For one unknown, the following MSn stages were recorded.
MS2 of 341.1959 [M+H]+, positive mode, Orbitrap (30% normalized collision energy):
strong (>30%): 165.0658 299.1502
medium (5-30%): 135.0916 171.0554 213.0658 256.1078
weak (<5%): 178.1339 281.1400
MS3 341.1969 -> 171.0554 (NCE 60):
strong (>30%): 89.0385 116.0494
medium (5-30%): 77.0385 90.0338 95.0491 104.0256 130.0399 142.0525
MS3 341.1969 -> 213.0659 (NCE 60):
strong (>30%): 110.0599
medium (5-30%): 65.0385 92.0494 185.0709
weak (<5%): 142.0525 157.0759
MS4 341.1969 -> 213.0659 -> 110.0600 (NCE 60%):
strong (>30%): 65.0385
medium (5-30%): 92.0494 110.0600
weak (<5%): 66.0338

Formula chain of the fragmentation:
C19H25N4O2+ -(C9H18N2O)-> C10H7N2O+
C19H25N4O2+ -(C7H16N2)-> C12H9N2O2+
FORMULA: C19H24N4O2
SMILES: Cc1ccnc(N2CCN(C(=O)c3cccc(OC(C)C)n3)CC2)c1
